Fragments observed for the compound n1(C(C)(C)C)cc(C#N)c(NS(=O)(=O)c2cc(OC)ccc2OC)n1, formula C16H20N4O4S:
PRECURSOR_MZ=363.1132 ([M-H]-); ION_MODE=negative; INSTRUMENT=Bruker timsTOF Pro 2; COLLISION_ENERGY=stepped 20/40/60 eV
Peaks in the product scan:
90.0104 <20> = C4N3-
106.0287 <5>
137.0614 <3> = C8H9O2-
184.0276 <4>
185.0461 <4>
201.0231 <11> = C8H9O4S-
212.0345 <5>
213.0416 <5>
242.0820 <3>
260.0013 <4>
269.1047 <6>
275.0243 <6> = C11H7N4O3S-
277.0044 <7>
307.0512 <19> = C12H11N4O4S-
333.0658 <5> = C14H13N4O4S-
363.1137 <100> = C16H19N4O4S-
